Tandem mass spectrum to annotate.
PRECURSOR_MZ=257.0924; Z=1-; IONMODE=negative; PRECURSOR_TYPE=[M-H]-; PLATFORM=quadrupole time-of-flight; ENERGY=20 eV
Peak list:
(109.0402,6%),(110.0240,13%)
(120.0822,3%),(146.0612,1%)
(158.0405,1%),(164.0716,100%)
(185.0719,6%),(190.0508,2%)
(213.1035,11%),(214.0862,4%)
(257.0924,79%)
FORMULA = C14H14N2O3
SMILES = O=C(O)CCc1ccc(NC(=O)c2ccc[nH]2)cc1
